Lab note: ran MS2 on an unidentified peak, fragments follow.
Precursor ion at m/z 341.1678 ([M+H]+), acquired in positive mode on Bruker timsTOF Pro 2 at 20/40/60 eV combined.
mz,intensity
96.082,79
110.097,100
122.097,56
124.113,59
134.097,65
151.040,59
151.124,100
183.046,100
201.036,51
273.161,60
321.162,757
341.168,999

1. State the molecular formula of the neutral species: C17H22F2N2O3
2. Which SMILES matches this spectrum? COc1ccc(C(=O)N2CCC3(CCCNC3)C2)c(OC(F)F)c1
3. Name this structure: 2-[2-(difluoromethoxy)-4-methoxybenzoyl]-2,7-diazaspiro[4.5]decane
